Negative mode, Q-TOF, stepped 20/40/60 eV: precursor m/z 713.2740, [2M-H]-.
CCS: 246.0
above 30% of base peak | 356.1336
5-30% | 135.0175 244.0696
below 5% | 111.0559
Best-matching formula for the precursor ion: C30H35F6N10O4-. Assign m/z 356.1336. C15H17F3N5O2-. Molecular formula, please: C15H18F3N5O2. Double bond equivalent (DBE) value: 8. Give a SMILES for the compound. CCn1cc(OC2CCCC2NC(=O)c2[nH]ncc2C(F)(F)F)cn1.
